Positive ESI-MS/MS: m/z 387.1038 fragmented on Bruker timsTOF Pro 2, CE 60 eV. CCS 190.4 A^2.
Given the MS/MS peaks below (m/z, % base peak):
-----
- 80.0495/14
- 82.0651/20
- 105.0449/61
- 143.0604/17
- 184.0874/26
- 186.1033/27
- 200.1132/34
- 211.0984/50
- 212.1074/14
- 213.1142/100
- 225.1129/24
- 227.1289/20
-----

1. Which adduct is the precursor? [M+H]+
2. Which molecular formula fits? C19H19ClN4OS
3. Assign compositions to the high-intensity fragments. 227.1289 C13H15N4+; 225.1129 C13H13N4+; 213.1142 C12H13N4+; 211.0984 C12H11N4+; 186.1033 C11H12N3+; 184.0874 C11H10N3+; 143.0604 C9H7N2+; 105.0449 C6H5N2+
4. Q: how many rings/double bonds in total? 12
5. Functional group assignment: pyridine; morpholine; thiophene; pyrimidine; aryl chloride
6. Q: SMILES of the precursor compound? Cc1nc(-c2cccnc2)nc(N2CCOC(c3ccc(Cl)s3)C2)c1C
